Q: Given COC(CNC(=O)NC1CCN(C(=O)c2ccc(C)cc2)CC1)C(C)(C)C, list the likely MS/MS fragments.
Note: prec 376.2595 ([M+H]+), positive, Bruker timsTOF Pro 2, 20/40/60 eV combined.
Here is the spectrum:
strong (>30%): 91.0542 [C7H7+] 119.0495 [C8H7O+] 132.1387 [C7H18NO+] 245.1292 [C14H17N2O2+]
medium (5-30%): 202.1232 [C13H16NO+] 219.1498 [C13H19N2O+] 344.2329 [C20H30N3O2+] 376.2596 [C21H34N3O3+]
weak (<5%): 100.1124 [C6H14N+] 274.1556 [C15H20N3O2+]
Ion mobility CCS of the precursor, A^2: 196.4
